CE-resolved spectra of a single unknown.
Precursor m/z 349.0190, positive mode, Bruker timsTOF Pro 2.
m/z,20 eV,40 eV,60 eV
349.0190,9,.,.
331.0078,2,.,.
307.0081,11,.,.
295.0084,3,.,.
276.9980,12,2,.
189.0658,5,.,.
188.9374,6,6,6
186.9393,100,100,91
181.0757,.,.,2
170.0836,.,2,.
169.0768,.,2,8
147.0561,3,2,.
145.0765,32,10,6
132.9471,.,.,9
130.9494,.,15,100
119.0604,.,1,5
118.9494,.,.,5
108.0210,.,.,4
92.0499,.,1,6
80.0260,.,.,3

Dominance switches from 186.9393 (C6H4BrO2+) to 130.9494 (C4H4Br+) across the collision energy range.
Which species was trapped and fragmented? [M+H]+. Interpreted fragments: 307.0081 C13H12BrN2O2+, 276.9980 C12H10BrN2O+, 186.9393 C6H4BrO2+, 145.0765 C9H9N2+, 130.9494 C4H4Br+. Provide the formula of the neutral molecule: C15H13BrN2O3. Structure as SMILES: Cc1cc(Br)oc1C(=O)N1CCC(=O)Nc2ccccc21.
